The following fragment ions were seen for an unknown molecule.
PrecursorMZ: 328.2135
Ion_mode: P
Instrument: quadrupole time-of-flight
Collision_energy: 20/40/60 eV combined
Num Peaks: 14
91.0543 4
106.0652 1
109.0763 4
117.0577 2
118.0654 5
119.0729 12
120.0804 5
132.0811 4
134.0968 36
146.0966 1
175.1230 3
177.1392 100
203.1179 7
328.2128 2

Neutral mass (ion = [M+H]+): 328.2135 - 1.0073 = 327.2062 Da.
Within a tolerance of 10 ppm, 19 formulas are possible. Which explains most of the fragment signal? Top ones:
C18H25N5O +1.0 ppm, 98%
C15H26FN5O2 -2.5 ppm, 94%
C16H30N3O2P -4.1 ppm, 94%
C15H29N5OS -9.3 ppm, 94%
Final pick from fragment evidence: C18H25N5O, at +1.0 ppm, RDBE 9.
Top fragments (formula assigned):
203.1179 C12H15N2O+, loss of C6H11N3
177.1392 C11H17N2+, loss of C7H9N3O
134.0968 C9H12N+, loss of C9H14N4O
132.0811 C9H10N+, loss of C9H16N4O
120.0804 C8H10N+, loss of C10H16N4O
119.0729 C8H9N+, loss of C10H17N4O
118.0654 C8H8N+, loss of C10H18N4O
We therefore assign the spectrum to Cc1ccccc1N1CCN(C(=O)NCCc2cnn(C)c2)CC1, a compound of formula C18H25N5O.
